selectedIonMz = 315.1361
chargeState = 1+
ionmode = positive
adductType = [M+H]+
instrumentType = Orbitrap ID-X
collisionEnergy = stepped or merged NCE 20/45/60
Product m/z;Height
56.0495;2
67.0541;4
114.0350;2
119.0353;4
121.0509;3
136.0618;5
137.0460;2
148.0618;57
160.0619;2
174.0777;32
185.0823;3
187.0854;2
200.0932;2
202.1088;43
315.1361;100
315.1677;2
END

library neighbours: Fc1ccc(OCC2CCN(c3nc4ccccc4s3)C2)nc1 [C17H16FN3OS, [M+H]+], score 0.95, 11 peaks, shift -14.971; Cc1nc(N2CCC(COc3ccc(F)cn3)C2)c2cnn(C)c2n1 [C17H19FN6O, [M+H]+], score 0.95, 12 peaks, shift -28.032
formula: C15H15FN6O
fragments: 202.1088 C10H12N5+, 174.0777 C8H8N5+, 148.0618 C6H6N5+, 136.0618 C5H6N5+, 67.0541 C5H7+
smiles: Fc1ccc(OCC2CCN(c3ncnc4nc[nH]c34)C2)nc1
